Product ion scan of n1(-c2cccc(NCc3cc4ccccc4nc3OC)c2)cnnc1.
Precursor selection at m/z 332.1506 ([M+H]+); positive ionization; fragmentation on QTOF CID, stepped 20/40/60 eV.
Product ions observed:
115.055;8
130.066;3
133.064;18
140.050;2
142.066;26
144.082;9
154.066;2
155.073;2
158.061;8
160.075;21
172.077;25
305.141;4
332.152;100
